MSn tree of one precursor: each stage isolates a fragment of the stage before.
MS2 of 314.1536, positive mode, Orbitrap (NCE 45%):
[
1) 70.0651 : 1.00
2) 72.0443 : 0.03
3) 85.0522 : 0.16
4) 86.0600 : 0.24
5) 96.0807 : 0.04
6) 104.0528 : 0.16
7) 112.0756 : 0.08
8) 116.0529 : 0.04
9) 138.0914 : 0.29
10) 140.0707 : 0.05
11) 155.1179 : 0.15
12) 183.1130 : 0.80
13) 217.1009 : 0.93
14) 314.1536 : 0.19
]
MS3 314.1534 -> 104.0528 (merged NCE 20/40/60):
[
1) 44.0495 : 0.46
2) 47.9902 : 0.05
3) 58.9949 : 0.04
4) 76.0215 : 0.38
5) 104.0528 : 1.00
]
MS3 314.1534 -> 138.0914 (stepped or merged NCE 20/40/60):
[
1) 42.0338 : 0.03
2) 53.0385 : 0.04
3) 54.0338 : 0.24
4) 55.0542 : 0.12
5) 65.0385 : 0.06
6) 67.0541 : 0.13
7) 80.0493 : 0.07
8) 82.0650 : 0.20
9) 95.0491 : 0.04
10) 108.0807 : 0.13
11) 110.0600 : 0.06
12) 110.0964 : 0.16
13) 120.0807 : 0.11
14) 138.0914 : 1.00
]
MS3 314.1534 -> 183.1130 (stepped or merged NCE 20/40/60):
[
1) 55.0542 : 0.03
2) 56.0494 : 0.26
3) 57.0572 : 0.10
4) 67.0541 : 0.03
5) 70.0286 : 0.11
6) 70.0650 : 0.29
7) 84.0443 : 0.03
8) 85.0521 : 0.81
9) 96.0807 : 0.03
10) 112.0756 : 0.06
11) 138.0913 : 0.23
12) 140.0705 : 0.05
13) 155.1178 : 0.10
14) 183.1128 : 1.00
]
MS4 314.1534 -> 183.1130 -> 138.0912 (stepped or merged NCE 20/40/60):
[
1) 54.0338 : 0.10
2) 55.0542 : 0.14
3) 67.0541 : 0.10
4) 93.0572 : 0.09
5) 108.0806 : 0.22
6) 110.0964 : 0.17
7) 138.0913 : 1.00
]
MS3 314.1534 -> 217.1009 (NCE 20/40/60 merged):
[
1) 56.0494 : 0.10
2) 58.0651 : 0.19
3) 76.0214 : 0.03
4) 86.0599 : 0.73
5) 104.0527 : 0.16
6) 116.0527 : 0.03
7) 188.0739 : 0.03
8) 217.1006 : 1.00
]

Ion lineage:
C14H24N3O3S+ -(C10H14N2O3)-> C4H10NS+
C14H24N3O3S+ -(C6H12N2O2S)-> C8H12NO+
C14H24N3O3S+ -(C5H9NOS)-> C9H15N2O2+ -(CH3NO)-> C8H12NO+
C14H24N3O3S+ -(C5H7NO)-> C9H17N2O2S+
ADDUCT	[M+H]+
FORMULA	C14H23N3O3S
SMILES	O=C1NCCCC1N1CCOC(C(=O)N2CCSCC2)C1
